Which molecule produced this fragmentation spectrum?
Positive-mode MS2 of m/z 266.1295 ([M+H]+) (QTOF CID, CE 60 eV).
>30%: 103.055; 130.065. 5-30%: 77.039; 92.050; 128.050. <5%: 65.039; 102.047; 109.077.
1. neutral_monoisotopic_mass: 265.1215
2. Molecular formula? C16H15N3O
3. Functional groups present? amide, benzene ring, pyridine, indole
4. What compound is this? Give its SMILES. O=C(Cc1c[nH]c2ccccc12)NCc1ccccn1
